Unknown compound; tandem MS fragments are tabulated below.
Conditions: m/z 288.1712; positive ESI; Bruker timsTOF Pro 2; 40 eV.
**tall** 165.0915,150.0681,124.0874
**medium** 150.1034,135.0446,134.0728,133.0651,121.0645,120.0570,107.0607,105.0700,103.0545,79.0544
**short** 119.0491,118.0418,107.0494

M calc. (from [M+H]+): 288.1712 - 1.0073 = 287.1639 Da
Even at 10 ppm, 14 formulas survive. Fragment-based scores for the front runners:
C9H21N9S -0.5 ppm, 99%
C16H21N3O2 +1.9 ppm, 100%
C13H22FN3O3 -2.1 ppm, 88%
C11H22ClN7 +4.9 ppm, 98%
C9H18FN9O +7.3 ppm, 100%
Tie-break: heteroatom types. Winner C16H21N3O2 (+1.9 ppm, RDBE 8); runner-up C9H18FN9O needs more element kinds.
The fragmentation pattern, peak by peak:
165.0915 C10H13O2+, loss of C6H9N3
135.0446 C8H7O2+, loss of C8H15N3
134.0728 C7H8N3+, loss of C9H14O2
133.0651 C9H9O+, loss of C7H13N3O
124.0874 C6H10N3+, loss of C10H12O2
107.0607 C6H7N2+, loss of C10H15NO2
105.0700 C8H9+, loss of C8H13N3O2
Note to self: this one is COc1ccc(C(C)Nc2nc(C)cc(C)n2)cc1OC, C16H21N3O2.
